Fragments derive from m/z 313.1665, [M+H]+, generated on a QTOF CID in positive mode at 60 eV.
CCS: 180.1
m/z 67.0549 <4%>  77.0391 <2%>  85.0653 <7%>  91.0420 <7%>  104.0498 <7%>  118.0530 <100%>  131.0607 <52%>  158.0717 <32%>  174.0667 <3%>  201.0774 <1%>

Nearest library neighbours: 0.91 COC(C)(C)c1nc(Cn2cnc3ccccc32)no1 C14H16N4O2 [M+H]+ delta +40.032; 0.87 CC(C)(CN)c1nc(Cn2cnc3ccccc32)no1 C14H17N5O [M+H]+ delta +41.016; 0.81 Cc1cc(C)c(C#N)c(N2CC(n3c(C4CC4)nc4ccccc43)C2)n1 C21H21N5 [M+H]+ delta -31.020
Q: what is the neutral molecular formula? C17H20N4O2
Elucidated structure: CCOC1(c2nc(Cn3cnc4ccccc43)no2)CCCC1
